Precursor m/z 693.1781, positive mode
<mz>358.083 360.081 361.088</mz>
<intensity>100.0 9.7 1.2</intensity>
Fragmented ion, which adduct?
[2M+Na]+
Write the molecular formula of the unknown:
C15H17N3O4S
Which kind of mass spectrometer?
Bruker timsTOF Pro 2
Collision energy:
stepped 20/40/60 eV
CCS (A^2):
253.0
